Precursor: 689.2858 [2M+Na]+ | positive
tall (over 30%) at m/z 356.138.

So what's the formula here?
C20H19N3O2
Instrument:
Bruker timsTOF Pro 2
Which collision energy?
20/40/60 eV combined
Collision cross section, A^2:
276.2
